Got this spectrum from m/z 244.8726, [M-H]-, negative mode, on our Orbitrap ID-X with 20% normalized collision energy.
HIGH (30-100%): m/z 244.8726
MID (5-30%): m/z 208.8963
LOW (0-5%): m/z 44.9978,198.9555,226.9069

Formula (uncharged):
C6H2Cl4O2
Annotation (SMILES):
Clc1c(O)c(O)c(Cl)c(Cl)c1Cl
Assigned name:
Tetrachlorocatechol
